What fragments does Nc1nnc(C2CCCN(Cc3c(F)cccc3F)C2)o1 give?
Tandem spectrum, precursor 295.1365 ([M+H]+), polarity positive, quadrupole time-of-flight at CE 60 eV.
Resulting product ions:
{101.0206, 11}
{107.0299, 7}
{124.0878, 6}
{127.0363, 100}
